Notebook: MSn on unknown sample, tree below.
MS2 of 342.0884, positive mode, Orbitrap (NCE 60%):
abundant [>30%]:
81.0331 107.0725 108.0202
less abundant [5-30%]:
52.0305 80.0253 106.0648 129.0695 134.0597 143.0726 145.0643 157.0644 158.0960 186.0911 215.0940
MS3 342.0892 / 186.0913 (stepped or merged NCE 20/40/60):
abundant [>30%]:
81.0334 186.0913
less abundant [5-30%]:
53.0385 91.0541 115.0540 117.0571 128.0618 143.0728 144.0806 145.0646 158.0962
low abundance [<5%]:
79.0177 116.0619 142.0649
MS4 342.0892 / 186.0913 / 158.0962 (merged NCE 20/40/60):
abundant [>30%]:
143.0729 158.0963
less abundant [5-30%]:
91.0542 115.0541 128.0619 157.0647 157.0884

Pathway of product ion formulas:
C19H17ClNO3+, minus C7H5ClO2 gives C12H12NO+, minus CO gives C11H12N+
ADDUCT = [M+H]+
FORMULA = C19H16ClNO3
SMILES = c1ccccc1N(C)C(=O)c1ccc(COc2ccccc2Cl)o1
NAME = 5-((2-Chlorophenoxy)methyl)-N-methyl-N-phenylfuran-2-carboxamide
